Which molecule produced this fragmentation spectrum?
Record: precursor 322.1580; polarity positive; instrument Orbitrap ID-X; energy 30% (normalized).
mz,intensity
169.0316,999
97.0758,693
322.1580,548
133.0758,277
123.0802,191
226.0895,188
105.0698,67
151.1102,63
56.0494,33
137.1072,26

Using [M+H]+, the arithmetic 322.1580 - 1.0073 gives 321.1507 Da for M.
How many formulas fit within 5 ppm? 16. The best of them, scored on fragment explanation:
C16H23N3O2S -1.2 ppm, 100%
C14H17F2N7 -2.0 ppm, 92%
C9H20FN9OS +3.6 ppm, 53%
C13H24FN3O3S -4.7 ppm, 89%
Final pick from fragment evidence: C16H23N3O2S, at -1.2 ppm, RDBE 7.
Which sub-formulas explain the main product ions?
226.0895 C11H16NO2S+, loss of C5H8N2
169.0316 C8H9O2S+, loss of C8H15N3
133.0758 C8H9N2+, loss of C8H15NO2S
105.0698 C8H9+, loss of C8H15N3O2S
97.0758 C5H9N2+, loss of C11H15NO2S
Which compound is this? N-[2-(3,5-Dimethyl-pyrazol-1-yl)-propyl]-3,4-dimethyl-benzenesulfonamide, C16H23N3O2S, SMILES Cc1cc(C)n(C(C)CNS(=O)(=O)c2ccc(C)c(C)c2)n1.
